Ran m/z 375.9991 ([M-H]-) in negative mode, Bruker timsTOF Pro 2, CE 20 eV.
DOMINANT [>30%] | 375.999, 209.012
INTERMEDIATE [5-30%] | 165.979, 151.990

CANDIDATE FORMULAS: C16H12ClN3O2S2 (+1.1 ppm), C7H13F5N3O3PS2 (+2.0 ppm), C14H8FN5O3S2 (+3.0 ppm), C21H9ClFNOS (-3.6 ppm); 171 CHNOPSFCl formulas within 10 ppm
FORMULA: C16H12ClN3O2S2
FRAGMENTS: 209.012 C9H6ClN2O2-; 165.979 C7H4NS2-; 151.990 C7H3ClNO-
SMILES: CNC(=O)c1ccc(NC(=O)c2cnc(-c3ccsc3)s2)c(Cl)c1
